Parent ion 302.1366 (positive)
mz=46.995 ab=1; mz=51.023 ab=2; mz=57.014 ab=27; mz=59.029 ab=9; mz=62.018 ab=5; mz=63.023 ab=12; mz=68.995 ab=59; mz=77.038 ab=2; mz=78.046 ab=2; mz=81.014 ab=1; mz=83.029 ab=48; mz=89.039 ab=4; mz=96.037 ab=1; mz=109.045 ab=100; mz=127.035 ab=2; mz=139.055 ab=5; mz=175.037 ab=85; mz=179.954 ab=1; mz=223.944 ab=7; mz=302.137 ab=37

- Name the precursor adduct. [M+H]+
- Formulas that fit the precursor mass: C10H24NO7P (+0.9 ppm), C15H18F3NO2 (+1.2 ppm), C7H21Cl2N9 (-1.2 ppm), C11H20N5O3P (-3.5 ppm); 18 CHNOPSFCl formulas within 5 ppm
- Formula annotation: C15H18F3NO2
- Fragment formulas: 175.037 C8H6F3O+, 139.055 C8H8FO+, 89.039 C7H5+, 68.995 CF3+, 63.023 C5H3+
- How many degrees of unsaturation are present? 6
- Structure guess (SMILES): OC1CC2CCC(C1)N2Cc1ccc(OC(F)(F)F)cc1
- Identify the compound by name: 8-{[4-(trifluoromethoxy)phenyl]methyl}-8-azabicyclo[3.2.1]octan-3-ol
- Instrument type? Orbitrap ID-X, MSn scans merged into one pseudo-MS2
- CE: stepped or merged NCE 20/40/45/60
